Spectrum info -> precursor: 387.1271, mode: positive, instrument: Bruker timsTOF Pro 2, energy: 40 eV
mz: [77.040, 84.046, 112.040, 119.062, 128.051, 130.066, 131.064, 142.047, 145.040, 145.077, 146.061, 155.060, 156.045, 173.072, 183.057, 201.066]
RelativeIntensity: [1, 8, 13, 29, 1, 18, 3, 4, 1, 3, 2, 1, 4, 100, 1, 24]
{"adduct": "[M+H]+", "neutral_mass": "386.1190", "formula": "C19H16F2N4O3", "fragments": "201.066 C11H9N2O2+, 142.047 C7H6F2N+, 84.046 C4H6NO+", "smiles": "C(=O)(CNC(=O)CCc1nc(-c2ccccc2)no1)Nc1ccc(F)c(F)c1"}
